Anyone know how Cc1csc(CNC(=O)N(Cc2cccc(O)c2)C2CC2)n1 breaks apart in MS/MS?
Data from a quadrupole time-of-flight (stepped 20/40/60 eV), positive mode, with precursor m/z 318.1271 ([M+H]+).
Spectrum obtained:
70.9942[3]
72.0023[5]
77.0382[19] = C6H5+
79.0540[7] = C6H7+
107.0492[100] = C7H7O+
112.0216[63] = C5H6NS+
155.0275[52] = C6H7N2OS+
164.1071[40] = C10H14NO+
318.1281[4] = C16H20N3O2S+
